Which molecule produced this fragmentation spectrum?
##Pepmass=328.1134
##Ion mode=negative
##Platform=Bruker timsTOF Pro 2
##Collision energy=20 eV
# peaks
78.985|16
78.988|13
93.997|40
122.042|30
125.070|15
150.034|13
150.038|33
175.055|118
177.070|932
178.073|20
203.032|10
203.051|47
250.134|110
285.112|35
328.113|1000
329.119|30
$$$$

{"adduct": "[M-H]-", "neutral_mass": "329.1209", "precursor_ion": "C14H19FN3O3S-", "fragments": "250.134 C13H17FN3O-; 177.070 C6H13N2O2S-; 93.997 CH4NO2S-", "formula": "C14H20FN3O3S", "rdbe": "6", "groups": "sulfonamide; urea; benzene ring; pyrrolidine; aryl fluoride", "smiles": "O=C(NCc1ccc(F)cc1)NCC1CCN(S(C)(=O)=O)C1"}
